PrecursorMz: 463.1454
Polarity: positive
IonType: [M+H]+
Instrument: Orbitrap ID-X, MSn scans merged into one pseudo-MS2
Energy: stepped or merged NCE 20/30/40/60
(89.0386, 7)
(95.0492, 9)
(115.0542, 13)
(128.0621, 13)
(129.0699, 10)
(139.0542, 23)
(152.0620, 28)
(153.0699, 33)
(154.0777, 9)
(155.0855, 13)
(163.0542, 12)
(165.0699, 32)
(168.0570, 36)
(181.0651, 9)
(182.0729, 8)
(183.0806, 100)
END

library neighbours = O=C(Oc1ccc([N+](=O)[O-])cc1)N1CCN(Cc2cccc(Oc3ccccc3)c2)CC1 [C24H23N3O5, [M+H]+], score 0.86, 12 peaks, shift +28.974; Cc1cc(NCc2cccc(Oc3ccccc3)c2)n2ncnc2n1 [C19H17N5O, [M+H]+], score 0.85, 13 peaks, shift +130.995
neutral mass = 462.1378
formula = C21H20F6N2O3
fragments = 183.0806 C13H11O+, 168.0570 C12H8O+, 165.0699 C13H9+, 153.0699 C12H9+, 152.0620 C12H8+
class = Diphenylethers
smiles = O=C(OC(C(F)(F)F)C(F)(F)F)N1CCN(Cc2cccc(Oc3ccccc3)c2)CC1
